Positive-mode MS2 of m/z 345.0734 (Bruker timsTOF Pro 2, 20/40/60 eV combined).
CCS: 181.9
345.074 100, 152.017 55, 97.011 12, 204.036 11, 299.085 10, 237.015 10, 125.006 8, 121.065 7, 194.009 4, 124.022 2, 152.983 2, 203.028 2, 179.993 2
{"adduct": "[M+H]+", "formula": "C17H16N2O2S2", "smiles": "COc1cccc(Cc2nc3sc4c(c3c(=O)[nH]2)CCSC4)c1"}
